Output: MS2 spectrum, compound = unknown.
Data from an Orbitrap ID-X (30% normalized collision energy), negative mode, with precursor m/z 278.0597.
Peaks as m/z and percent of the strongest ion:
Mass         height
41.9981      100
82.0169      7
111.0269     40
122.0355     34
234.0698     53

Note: [M-H]- assumed; M = 278.0597 + 1.0073 = 279.0670 Da.
19 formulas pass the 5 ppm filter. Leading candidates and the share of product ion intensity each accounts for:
C8H17F3NO2PS 0.0 ppm, 82%
C7H14ClN7OS +0.2 ppm, 77%
C10H15FNO5P -0.8 ppm, 65%
C12H13N3O3S -2.8 ppm, 100%
C6H12F3N3O6 -3.0 ppm, 65%
Taking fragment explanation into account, C12H13N3O3S ranks highest (-2.8 ppm; RDBE 8).
Annotated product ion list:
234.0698 C11H12N3OS-, loss of carbon dioxide (CO2)
122.0355 C5H4N3O-, loss of C7H8O2S
111.0269 C6H7S-, loss of C6H5N3O3
41.9981 CNO-, loss of C11H12N2O2S; cyanate
Identified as Cc1cc(C(=O)Nc2cnn(CC(=O)O)c2)sc1C (molecular formula C12H13N3O3S).
